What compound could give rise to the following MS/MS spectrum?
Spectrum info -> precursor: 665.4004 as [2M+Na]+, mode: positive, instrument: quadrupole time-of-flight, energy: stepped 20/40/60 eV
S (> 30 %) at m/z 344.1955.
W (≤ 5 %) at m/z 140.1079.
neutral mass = 321.2052
formula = C17H27N3O3
smiles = C1CCC(CCc2nc(C3CN4CCCCC4CO3)no2)OC1
